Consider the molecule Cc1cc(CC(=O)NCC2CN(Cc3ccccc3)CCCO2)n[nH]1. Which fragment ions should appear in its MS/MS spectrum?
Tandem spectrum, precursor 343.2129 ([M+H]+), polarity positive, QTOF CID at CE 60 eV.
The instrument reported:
91.055 (100, C7H7+), 95.061 (20, C5H7N2+), 123.056 (6, C6H7N2O+)
CCS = 181.3
